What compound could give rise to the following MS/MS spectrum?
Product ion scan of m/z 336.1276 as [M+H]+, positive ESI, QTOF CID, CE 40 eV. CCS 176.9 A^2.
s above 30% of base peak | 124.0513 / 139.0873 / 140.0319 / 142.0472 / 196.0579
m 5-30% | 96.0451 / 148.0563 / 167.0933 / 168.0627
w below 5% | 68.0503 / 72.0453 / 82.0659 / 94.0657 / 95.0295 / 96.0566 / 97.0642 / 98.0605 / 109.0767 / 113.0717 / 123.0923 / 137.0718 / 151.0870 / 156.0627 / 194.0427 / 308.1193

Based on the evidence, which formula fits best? C15H15F2N5O2. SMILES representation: Cn1nncc1CC(=O)NC1CCN(c2c(F)cccc2F)C1=O. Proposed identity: N-[1-(2,6-difluorophenyl)-2-oxopyrrolidin-3-yl]-2-(1-methyl-1H-1,2,3-triazol-5-yl)acetamide.
